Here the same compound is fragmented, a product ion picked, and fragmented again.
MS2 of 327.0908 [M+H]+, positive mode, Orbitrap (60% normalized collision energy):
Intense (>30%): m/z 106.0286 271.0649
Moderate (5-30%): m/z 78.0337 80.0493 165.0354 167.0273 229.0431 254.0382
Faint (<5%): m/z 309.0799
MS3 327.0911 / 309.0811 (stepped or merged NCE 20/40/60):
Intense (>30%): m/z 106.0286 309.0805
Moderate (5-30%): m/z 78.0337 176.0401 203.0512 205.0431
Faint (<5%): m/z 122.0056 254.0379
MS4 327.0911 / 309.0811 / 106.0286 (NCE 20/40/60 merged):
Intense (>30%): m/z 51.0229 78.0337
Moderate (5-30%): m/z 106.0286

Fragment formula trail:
C16H15N4O2S+, minus H2O gives C16H13N4OS+, minus C10H9N3S gives C6H4NO+
{"formula": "C16H14N4O2S", "smiles": "CCC(=O)Nc1nc2ccc(NC(=O)c3cccnc3)cc2s1", "name": "N-[2-(propionylamino)-1,3-benzothiazol-6-yl]nicotinamide"}
